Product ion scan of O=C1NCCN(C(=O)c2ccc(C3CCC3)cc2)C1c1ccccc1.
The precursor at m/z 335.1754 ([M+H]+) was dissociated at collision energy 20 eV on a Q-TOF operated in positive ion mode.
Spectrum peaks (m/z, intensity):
- +++ over 30%: 335.1760 [C21H23N2O2+] / 307.1810 [C20H23N2O+] / 202.1235 [C13H16NO+] / 159.0815 [C11H11O+]
- ++ 5 to 30%: 174.0922 [C11H12NO+]
- + up to 5%: 289.1711 [C20H21N2+] / 264.1392 [C18H18NO+] / 131.0499 [C9H7O+]
